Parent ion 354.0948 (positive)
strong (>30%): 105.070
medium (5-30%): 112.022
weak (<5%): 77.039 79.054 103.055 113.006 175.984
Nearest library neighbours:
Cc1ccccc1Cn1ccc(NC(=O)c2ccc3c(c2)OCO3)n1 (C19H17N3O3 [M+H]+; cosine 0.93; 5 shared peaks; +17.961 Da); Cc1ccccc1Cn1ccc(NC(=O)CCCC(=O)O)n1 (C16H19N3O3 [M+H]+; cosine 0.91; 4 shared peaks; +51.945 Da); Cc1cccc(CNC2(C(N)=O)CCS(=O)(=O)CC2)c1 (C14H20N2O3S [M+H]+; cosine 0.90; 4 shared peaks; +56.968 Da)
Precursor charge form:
[M+H]+
Top-ranked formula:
C15H19N3O3S2
What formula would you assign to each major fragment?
175.984 C5H6NO2S2+, 112.022 C5H6NS+, 105.070 C8H9+, 103.055 C8H7+, 79.054 C6H7+, 77.039 C6H5+
Top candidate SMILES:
Cc1ccc(CN(C)C(=O)NCc2ccc(S(N)(=O)=O)s2)cc1
Compound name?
1-methyl-1-[(4-methylphenyl)methyl]-3-[(5-sulfamoylthiophen-2-yl)methyl]urea
Instrument:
Bruker timsTOF Pro 2
CE:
40 eV
Collision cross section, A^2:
180.2
